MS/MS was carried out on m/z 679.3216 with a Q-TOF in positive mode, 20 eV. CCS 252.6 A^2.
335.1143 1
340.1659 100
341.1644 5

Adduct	[2M+H]+
Formula	C19H21N3O3
Fragments	340.1659 C19H22N3O3+
Rdbe	11
